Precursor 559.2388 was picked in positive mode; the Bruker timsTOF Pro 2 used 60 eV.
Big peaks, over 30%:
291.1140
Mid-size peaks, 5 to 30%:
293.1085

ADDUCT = [2M+Na]+
NEUTRAL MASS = 268.1245
FORMULA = C13H20N2O2S
